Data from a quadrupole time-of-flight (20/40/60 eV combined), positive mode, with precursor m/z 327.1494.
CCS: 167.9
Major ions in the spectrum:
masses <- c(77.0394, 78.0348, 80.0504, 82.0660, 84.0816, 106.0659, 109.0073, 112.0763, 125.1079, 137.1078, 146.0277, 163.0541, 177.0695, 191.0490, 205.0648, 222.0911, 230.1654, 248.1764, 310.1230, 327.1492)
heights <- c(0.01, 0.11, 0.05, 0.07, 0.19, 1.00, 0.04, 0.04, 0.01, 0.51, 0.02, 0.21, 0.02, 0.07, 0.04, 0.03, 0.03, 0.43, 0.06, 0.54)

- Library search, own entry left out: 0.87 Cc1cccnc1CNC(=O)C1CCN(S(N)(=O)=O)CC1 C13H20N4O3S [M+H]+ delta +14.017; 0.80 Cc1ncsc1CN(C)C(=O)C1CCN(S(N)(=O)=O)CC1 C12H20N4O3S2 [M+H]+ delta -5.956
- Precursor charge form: [M+H]+
- Assigned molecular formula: C14H22N4O3S
- Main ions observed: 248.1764 C14H22N3O+, 137.1078 C8H13N2+, 106.0659 C7H8N+
- Any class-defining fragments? 84.0816 = tetrahydropyridinium (piperidine type)
- What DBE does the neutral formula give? 6
- Annotated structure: CC(c1ccccn1)N(C)C(=O)C1CCN(S(N)(=O)=O)CC1
- Name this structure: N-methyl-N-[1-(pyridin-2-yl)ethyl]-1-sulfamoylpiperidine-4-carboxamide
